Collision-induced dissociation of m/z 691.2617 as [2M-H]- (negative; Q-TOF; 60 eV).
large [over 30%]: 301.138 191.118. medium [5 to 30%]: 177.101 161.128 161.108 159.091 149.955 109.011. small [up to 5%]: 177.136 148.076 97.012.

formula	C18H22N2O3S
fragments	301.138 C17H21N2OS-; 191.118 C11H15N2O-; 161.108 C10H13N2-; 159.091 C10H11N2-; 109.011 C6H5S-
groups	carboxylic acid, methoxy, tertiary amine, aniline nitrogen, benzene ring, piperazine, thiophene
smiles	COc1ccccc1N1CCN(Cc2cc(C(=O)O)sc2C)CC1
